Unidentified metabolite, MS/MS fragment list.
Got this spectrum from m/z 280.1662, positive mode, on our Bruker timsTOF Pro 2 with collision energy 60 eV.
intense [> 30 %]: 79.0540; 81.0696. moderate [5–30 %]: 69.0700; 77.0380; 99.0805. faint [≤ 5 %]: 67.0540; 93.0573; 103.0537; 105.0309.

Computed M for [M+H]+: 280.1662 - 1.0073 = 279.1589
Of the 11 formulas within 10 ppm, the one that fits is C14H21N3O3 (+2.3 ppm, RDBE 6).
Working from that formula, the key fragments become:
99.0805 C6H11O+, loss of C8H11N3O2
81.0696 C6H9+, loss of C8H13N3O3
79.0540 C6H7+, loss of C8H15N3O3
77.0380 C6H5+, loss of C8H17N3O3
69.0700 C5H9+, loss of C9H13N3O3
Substructure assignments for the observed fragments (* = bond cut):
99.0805 *C1(C)CCOCC1
The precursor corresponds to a C14H21N3O3 species with structure CN(Cc1noc(C2CC2)n1)C(=O)C1(C)CCOCC1.
